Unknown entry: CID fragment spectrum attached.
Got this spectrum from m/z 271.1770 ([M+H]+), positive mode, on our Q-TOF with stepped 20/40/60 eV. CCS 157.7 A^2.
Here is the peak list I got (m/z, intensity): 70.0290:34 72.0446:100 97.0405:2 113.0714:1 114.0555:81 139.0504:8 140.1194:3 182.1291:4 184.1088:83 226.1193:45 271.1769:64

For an [M+H]+ ion, the uncharged species has mass 271.1770 - 1.0073 = 270.1697 Da.
Tolerance 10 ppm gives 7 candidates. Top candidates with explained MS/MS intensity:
C12H22N4O3 +2.0 ppm, 100%
C10H24F2N4S +2.8 ppm, 63%
C7H23ClN8O +5.1 ppm, 38%
C10H19FN8 -7.2 ppm, 52%
Fragment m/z 114.0555 (C5H8NO2+) is derivable from C12H22N4O3 only; C10H24F2N4S lacks the atoms for it.
On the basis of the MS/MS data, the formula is C12H22N4O3 (+2.0 ppm; 4 rings and double bonds).
Identify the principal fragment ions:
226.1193 C10H16N3O3+, loss of dimethylamine or ethylamine (C2H7N)
184.1088 C8H14N3O2+, loss of morpholine (C4H9NO)
114.0555 C5H8NO2+, loss of C7H15N3O
72.0446 C3H6NO+, loss of C9H17N3O2
70.0290 C3H4NO+, loss of C9H19N3O2
Formula C12H22N4O3 - structure CN(C)C(=O)N1CCN(C(=O)N2CCOCC2)CC1.
